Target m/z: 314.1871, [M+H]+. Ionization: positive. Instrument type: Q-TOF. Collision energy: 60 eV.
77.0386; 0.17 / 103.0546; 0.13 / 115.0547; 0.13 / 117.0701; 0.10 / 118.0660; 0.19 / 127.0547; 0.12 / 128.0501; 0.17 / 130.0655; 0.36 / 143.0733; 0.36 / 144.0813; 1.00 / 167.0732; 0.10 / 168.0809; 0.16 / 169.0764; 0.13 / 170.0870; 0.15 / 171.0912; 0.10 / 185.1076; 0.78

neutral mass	313.1790
candidate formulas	C11H23N9S (+0.4 ppm), C18H23N3O2 (+2.5 ppm), C8H24FN9OS (-3.3 ppm), C10H27N5O4S (+4.6 ppm); 25 CHNOPSFCl formulas within 10 ppm
formula	C18H23N3O2
fragments	185.1076 C12H13N2+, 171.0912 C11H11N2+, 169.0764 C11H9N2+, 168.0809 C12H10N+, 167.0732 C12H9N+, 77.0386 C6H5+
diagnostic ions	77.0386 = phenyl
smiles	Cc1nn(-c2ccccc2)c(C)c1CC(=O)N1CCOCC1C
